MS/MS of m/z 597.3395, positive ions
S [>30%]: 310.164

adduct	[2M+Na]+
formula	C15H21N5O
rdbe	8
instrument	Bruker timsTOF Pro 2
collision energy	stepped 20/40/60 eV
ccs	241.0
